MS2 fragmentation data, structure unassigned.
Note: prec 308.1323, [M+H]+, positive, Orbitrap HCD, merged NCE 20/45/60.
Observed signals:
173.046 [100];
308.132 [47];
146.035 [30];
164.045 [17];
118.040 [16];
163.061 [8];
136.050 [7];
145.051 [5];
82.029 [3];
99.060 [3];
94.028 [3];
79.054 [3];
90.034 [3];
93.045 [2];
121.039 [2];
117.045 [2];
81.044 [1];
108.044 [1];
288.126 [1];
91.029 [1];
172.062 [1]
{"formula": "C14H15F2N5O", "smiles": "O=C(NC1CCC(F)(F)CC1)c1cccnc1-n1cncn1", "name": "N-(4,4-difluorocyclohexyl)-2-(1H-1,2,4-triazol-1-yl)pyridine-3-carboxamide"}
